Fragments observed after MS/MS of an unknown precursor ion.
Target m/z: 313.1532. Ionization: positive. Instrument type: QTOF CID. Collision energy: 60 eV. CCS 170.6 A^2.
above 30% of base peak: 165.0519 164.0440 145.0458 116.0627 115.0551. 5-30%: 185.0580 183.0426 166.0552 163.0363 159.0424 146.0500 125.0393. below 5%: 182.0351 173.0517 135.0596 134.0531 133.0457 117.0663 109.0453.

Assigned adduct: [M+H]+. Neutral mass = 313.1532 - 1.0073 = 312.1459 Da.
35 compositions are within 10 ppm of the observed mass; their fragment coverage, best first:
C16H19F3N2O +3.1 ppm, 97%
C11H17FN8O2 +0.2 ppm, 91%
C19H18F2N2 +6.8 ppm, 90%
On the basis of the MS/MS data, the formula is C16H19F3N2O (+3.1 ppm; 7 rings and double bonds).
Given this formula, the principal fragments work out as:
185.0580 C10H8F3+, loss of C6H12N2O
183.0426 C10H6F3+, loss of C6H14N2O
159.0424 C8H6F3+, loss of C8H14N2O
The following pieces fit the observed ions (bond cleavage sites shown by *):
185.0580 *C1(c2cccc(C(F)(F)F)c2)CC1
183.0426 *C1(c2cccc(C(F)(F)F)c2)CC1
Everything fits CC1CN(C(=O)C2(c3cccc(C(F)(F)F)c3)CC2)CCN1, a C16H19F3N2O molecule.
